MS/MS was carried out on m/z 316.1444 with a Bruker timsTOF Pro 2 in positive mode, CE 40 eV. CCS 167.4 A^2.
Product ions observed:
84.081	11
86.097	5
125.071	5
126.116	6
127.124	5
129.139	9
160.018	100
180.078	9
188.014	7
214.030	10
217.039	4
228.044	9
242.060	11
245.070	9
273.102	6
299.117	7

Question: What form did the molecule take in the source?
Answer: [M+H]+
Question: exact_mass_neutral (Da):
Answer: 315.1365
Question: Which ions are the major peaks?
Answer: 299.117 C12H19N4O3S+, 245.070 C8H13N4O3S+, 242.060 C9H12N3O3S+, 228.044 C8H10N3O3S+, 214.030 C7H8N3O3S+, 188.014 C5H6N3O3S+, 129.139 C7H17N2+, 84.081 C5H10N+
Question: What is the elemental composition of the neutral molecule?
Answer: C12H21N5O3S
Question: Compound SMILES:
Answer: CCN1CCCN(C(=O)Cn2cc(S(N)(=O)=O)cn2)CC1
